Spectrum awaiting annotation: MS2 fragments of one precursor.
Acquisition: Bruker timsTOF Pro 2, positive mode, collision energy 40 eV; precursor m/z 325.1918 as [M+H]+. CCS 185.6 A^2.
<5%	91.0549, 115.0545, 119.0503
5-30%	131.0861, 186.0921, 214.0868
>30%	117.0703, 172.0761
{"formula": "C20H24N2O2", "smiles": "Cc1ccc(-c2cnc(CCC(=O)N(CC3CC3)C3CC3)o2)cc1", "name": "N-cyclopropyl-N-(cyclopropylmethyl)-3-[5-(4-methylphenyl)-1,3-oxazol-2-yl]propanamide"}
